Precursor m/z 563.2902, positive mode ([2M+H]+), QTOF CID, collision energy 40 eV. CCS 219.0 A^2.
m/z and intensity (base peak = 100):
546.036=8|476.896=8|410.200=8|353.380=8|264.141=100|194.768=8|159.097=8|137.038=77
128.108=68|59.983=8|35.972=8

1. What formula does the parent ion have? C30H41F2N2O6+
2. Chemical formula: C15H20FNO3
3. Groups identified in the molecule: carboxylic acid, amide, benzene ring, aryl fluoride
4. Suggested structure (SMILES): CCC(CC)(CC(=O)O)NC(=O)c1ccc(F)cc1C
5. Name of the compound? 3-ethyl-3-[(4-fluoro-2-methylphenyl)formamido]pentanoic acid
